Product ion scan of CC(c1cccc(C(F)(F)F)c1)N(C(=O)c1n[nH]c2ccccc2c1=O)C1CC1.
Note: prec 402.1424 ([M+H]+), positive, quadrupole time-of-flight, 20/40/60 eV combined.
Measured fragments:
# peak_mz	Intensity	Ion
230.0931	999	C12H12N3O2+
212.0824	119
173.0350	660	C9H5N2O2+
153.0515	69	C9H7F2+
145.0400	668	C8H5N2O+
133.0453	85	C9H6F+
117.0449	103	C7H5N2+
90.0339	86	C6H4N+
CCS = 190.1
